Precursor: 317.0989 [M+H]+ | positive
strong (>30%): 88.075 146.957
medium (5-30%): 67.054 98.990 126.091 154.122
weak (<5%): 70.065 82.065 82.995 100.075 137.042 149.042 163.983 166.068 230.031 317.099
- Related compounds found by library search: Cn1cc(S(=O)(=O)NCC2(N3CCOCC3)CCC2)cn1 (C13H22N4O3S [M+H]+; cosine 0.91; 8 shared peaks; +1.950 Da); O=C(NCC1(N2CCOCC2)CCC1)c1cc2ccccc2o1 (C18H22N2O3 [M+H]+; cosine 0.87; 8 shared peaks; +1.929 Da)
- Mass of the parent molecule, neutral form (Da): 316.0915
- What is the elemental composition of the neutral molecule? C13H20N2O3S2
- Annotated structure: O=S(=O)(NCC1(N2CCOCC2)CCC1)c1cccs1
- Instrument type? Orbitrap ID-X
- Energy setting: 45% (normalized)
